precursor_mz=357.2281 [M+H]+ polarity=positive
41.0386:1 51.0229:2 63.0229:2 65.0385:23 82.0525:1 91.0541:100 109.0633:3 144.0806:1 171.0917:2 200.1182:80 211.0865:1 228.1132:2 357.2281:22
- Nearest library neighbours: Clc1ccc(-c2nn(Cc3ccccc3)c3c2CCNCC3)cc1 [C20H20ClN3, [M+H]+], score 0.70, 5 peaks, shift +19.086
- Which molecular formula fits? C20H28N4O2
- What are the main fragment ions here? 200.1182 C12H14N3+; 109.0633 C5H7N3+; 91.0541 C7H7+; 65.0385 C5H5+
- Loss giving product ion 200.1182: C8H15NO2
- Which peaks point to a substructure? 91.0541 = benzyl/tropylium
- SMILES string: c1c(CC(N)C(=O)NC(C)C2CCOCC2)ncn1Cc1ccccc1
- Instrument: Orbitrap ID-X, MSn scans merged into one pseudo-MS2
- CE: merged NCE 20/30/40/60
